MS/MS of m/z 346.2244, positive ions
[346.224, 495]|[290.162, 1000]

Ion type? [M+H]+. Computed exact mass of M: 345.2165. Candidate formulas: C15H28FN5O3 (-1.4 ppm), C18H27N5O2 (+1.9 ppm), C15H31ClF3N3 (+3.7 ppm), C12H29F2N5O4 (-4.7 ppm), C13H25F2N9 (-8.6 ppm); 19 CHNOPSFCl formulas within 10 ppm. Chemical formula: C18H27N5O2. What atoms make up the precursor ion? C18H28N5O2+. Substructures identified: ester, piperidine, pyrimidine. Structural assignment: CCCc1cc(N2CCC(C(=O)OC(C)(C)C)CC2)n2ncnc2n1. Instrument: Bruker timsTOF Pro 2. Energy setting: 20 eV. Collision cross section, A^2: 189.3.
